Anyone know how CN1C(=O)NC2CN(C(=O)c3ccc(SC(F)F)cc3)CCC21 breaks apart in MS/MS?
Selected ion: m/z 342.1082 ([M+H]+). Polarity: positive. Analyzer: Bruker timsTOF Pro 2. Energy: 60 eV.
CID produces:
strong (>30%): 109.011 [C6H5S+] 137.006 [C7H5OS+]
medium (5-30%): 95.030 108.003 135.998 139.002 [C7H4FS+] 187.003 [C8H5F2OS+]
weak (<5%): 111.007 127.036
CCS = 176.6
